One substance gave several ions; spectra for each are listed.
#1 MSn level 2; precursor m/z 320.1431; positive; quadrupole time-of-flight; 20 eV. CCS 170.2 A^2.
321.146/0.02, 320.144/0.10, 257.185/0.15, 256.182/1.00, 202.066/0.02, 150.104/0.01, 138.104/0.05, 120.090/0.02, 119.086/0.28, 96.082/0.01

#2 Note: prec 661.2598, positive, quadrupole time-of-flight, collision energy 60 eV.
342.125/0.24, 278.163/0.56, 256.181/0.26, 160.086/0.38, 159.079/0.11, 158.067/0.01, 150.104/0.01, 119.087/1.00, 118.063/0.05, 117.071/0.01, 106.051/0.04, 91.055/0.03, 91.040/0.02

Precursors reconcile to 319.1358 from 320.1431 as [M+H]+; 319.1353 from 661.2598 as [2M+Na]+.
Question: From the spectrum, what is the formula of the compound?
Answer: C16H21N3O2S
Question: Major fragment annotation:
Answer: from the [2M+Na]+ precursor, 342.125 C16H21N3NaO2S+; 119.087 C9H11+
Question: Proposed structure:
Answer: Cc1ccc(CS(=O)(=O)c2nnc3n2CCCCC3)cc1C
